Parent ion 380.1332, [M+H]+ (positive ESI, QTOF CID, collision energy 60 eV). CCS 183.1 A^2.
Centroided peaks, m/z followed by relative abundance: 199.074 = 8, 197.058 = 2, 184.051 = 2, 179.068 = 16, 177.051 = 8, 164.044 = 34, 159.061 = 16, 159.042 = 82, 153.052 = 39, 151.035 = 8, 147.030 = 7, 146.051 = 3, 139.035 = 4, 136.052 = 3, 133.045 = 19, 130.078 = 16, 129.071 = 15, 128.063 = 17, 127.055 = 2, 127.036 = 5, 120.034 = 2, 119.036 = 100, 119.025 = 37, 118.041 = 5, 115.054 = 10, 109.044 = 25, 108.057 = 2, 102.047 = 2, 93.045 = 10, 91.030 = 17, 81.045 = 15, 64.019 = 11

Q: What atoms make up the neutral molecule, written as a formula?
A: C17H16F3N5O2
Q: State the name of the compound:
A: N-(3-hydroxy-2-{[4-(trifluoromethyl)phenyl]methyl}propyl)-1H-[1,2,3]triazolo[4,5-b]pyridine-5-carboxamide
Q: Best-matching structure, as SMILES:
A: O=C(NCC(CO)Cc1ccc(C(F)(F)F)cc1)c1ccc2[nH]nnc2n1
